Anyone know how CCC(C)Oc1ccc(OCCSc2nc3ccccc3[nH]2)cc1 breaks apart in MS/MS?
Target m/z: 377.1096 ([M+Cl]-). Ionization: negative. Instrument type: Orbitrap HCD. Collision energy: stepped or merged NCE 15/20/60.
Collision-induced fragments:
strong (>30%): 108.0210 165.0912 175.0326 341.1319 [C19H21N2O2S-]
medium (5-30%): 149.0170
weak (<5%): 117.0452 [C7H5N2-]
